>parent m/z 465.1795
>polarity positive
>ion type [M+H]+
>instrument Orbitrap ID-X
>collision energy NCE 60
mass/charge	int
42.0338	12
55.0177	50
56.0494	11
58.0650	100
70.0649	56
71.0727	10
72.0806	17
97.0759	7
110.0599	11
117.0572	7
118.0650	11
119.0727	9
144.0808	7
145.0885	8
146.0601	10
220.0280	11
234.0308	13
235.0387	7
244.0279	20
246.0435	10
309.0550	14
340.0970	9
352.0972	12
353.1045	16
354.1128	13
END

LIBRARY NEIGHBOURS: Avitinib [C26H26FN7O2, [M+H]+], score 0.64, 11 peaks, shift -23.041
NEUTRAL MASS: 464.1728
CANDIDATE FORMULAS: C20H23F3N8S (+0.8 ppm), C24H25ClN6O2 (-1.1 ppm), C18H25F4N6O2P (+2.0 ppm), C27H23F3N2O2 (+2.3 ppm), C14H33N4O9PS (+3.5 ppm); 133 CHNOPSFCl formulas within 5 ppm
FORMULA: C24H25ClN6O2
FRAGMENTS: 70.0649 C4H8N+, 58.0650 C3H8N+, 55.0177 C3H3O+
CLASS: Piperazines
SMILES: C=CC(=O)Nc1cccc(Oc2nc(Nc3ccc(N4CCN(C)CC4)cc3)ncc2Cl)c1
